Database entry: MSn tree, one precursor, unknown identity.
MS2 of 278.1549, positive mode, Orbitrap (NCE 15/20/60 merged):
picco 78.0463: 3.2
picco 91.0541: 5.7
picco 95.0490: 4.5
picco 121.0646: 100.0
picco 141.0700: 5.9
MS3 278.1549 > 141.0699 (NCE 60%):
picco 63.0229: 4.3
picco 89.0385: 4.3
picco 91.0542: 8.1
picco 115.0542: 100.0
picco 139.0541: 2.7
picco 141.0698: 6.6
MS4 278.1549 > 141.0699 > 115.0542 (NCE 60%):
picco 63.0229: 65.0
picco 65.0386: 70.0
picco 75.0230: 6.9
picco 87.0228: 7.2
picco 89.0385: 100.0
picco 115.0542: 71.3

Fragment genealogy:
C19H20NO+ -(C8H11NO)-> C11H9+ -(C2H2)-> C9H7+
{"adduct": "[M+H]+", "formula": "C19H19NO", "smiles": "COc1ccc(CNCc2cccc3ccccc23)cc1", "name": "N-(4-Methoxybenzyl)-1-(naphthalen-1-yl)methanamine"}
